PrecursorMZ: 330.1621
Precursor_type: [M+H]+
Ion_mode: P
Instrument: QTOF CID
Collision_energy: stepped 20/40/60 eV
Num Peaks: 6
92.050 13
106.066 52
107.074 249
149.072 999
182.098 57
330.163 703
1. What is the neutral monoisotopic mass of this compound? 329.1540
2. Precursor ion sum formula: C18H21FN3O2+
3. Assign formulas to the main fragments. 182.098 C10H13FNO+, 107.074 C7H9N+
4. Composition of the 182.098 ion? C10H13FNO+
5. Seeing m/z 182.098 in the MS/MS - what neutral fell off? C8H8N2O
6. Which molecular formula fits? C18H20FN3O2
7. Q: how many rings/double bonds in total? 10
8. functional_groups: urea, benzene ring, pyridine, morpholine, aryl fluoride
9. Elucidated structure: Cc1ccc(CNC(=O)N2CCOC(c3ccccc3F)C2)cn1
10. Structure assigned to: 2-(2-fluorophenyl)-N-[(6-methylpyridin-3-yl)methyl]morpholine-4-carboxamide
